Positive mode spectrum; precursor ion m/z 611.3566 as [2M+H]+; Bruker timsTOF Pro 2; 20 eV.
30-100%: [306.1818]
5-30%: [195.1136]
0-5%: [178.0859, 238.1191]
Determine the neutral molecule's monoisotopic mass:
305.1739
What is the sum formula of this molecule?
C16H23N3O3
Compound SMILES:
CNC(=O)COc1cccc(CNC(=O)NCC2CC2C)c1
